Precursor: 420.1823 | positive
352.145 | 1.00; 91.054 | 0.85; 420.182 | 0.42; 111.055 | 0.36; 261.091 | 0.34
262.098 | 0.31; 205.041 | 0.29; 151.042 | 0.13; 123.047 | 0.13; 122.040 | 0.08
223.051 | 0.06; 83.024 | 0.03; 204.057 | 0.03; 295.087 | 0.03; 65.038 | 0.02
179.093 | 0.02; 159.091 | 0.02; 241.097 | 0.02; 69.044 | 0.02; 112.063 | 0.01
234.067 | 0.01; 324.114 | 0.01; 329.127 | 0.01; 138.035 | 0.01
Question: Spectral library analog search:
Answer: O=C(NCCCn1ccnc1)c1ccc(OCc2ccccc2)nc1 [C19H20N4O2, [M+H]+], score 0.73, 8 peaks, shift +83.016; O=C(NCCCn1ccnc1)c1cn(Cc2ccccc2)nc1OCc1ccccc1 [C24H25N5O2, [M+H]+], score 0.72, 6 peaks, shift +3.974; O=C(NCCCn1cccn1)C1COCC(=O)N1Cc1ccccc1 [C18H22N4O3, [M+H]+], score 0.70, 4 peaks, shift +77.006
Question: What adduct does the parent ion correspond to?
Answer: [M+H]+
Question: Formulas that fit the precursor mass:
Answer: C22H26FNO6 (+1.4 ppm), C23H22FN5O2 (-1.7 ppm), C17H36Cl2NO4P (-2.1 ppm), C26H29NS2 (+2.1 ppm), C15H29ClF3N5OS (+4.0 ppm); 65 CHNOPSFCl formulas within 5 ppm
Question: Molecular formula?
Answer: C23H22FN5O2
Question: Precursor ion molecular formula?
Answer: C23H23FN5O2+
Question: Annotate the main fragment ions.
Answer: 352.145 C20H19FN3O2+; 262.098 C13H13FN3O2+; 91.054 C7H7+
Question: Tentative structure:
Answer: O=C(NCCCn1ccnc1)c1nn(-c2ccc(F)cc2)cc1OCc1ccccc1
Question: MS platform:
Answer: Orbitrap ID-X
Question: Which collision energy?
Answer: merged NCE 20/30/60
